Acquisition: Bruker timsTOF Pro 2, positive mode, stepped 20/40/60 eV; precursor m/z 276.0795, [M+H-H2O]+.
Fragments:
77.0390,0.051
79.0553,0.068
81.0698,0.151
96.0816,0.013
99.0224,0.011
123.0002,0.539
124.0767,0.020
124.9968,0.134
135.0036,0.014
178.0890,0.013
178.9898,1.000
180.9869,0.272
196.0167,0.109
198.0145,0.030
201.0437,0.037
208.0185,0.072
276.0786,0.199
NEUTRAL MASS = 293.0819
PRECURSOR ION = C15H15ClNO2+
DIAGNOSTIC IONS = 77.0390 = phenyl
FORMULA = C15H16ClNO3
RDBE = 8
SMILES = O=C(NCC(CO)C1CC1)c1oc2ccccc2c1Cl
